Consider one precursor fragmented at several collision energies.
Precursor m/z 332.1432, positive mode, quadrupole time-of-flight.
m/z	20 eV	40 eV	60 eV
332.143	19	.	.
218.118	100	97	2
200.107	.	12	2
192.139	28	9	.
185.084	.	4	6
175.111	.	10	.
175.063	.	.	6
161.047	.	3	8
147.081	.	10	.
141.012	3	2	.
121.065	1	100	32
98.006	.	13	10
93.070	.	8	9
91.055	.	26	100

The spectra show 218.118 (C13H16NO2+) as the strongest signal at low energy, with 91.055 (C7H7+) taking its place at high energy.
Q: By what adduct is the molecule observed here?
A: [M+H]+
Q: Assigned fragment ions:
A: 218.118 C13H16NO2+, 200.107 C13H14NO+, 192.139 C12H18NO+, 175.111 C12H15O+, 147.081 C10H11O+, 121.065 C8H9O+, 98.006 C4H4NS+, 91.055 C7H7+
Q: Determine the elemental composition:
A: C17H21N3O2S
Q: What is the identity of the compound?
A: 2-[(2-methoxyphenyl)methyl]-N-[(1,3-thiazol-4-yl)methyl]pyrrolidine-1-carboxamide
Q: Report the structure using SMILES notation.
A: C1(Cc2ccccc2OC)CCCN1C(=O)NCc1cscn1
